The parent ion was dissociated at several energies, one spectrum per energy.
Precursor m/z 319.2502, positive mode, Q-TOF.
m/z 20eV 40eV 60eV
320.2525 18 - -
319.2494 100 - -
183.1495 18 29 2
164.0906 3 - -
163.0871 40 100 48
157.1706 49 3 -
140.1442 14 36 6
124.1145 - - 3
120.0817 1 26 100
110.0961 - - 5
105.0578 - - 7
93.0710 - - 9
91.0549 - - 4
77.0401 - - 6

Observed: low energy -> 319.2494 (C18H31N4O+) base peak; high energy -> 120.0817 (C8H10N+) base peak.
1. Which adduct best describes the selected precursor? [M+H]+
2. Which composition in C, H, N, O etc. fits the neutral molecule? C18H30N4O
3. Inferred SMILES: c1(C)cc(C)ncc1CNC(=O)NCC1N(C)CCCC1(C)C
4. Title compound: 1-[(4,6-dimethylpyridin-3-yl)methyl]-3-[(1,3,3-trimethylpiperidin-2-yl)methyl]urea
